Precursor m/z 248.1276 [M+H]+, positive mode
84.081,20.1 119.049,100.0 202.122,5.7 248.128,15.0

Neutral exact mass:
247.1208
Molecular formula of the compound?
C14H17NO3
Key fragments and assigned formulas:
202.122 C13H16NO+, 119.049 C8H7O+, 84.081 C5H10N+
Assigned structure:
Cc1ccc(C(=O)N2CCCCC2C(=O)O)cc1
What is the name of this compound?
1-(4-METHYLBENZOYL)PIPERIDINE-2-CARBOXYLIC ACID
Instrument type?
Orbitrap ID-X
CE:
15% (normalized)
